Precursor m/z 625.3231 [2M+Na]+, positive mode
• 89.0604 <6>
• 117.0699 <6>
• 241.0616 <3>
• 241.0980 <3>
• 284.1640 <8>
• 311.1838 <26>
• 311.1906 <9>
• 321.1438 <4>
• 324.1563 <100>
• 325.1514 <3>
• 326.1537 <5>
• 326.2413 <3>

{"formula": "C18H23NO3", "groups": "amide, alcohol, benzene ring", "smiles": "C12(CCOCC1)C(O)CC2NC(=O)C1Cc2ccccc2C1", "instrument": "Bruker timsTOF Pro 2", "collision_energy": "60 eV", "ccs": "238.0"}
